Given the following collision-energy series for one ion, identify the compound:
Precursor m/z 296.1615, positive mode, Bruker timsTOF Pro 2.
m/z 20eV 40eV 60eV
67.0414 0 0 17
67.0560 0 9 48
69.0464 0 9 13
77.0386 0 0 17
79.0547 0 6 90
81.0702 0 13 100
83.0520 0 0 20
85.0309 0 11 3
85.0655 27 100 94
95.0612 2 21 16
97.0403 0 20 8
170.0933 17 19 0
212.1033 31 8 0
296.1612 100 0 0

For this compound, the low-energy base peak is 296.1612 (C14H22N3O4+) and the high-energy base peak is 81.0702 (C6H9+).
ADDUCT: [M+H]+
FRAGMENTS: 212.1033 C9H14N3O3+, 170.0933 C7H12N3O2+, 97.0403 C4H5N2O+, 95.0612 C5H7N2+, 85.0655 C5H9O+, 81.0702 C6H9+, 79.0547 C6H7+, 77.0386 C6H5+
FORMULA: C14H21N3O4
SMILES: Cc1noc(COC2CN(C(=O)CC3CCCCO3)C2)n1
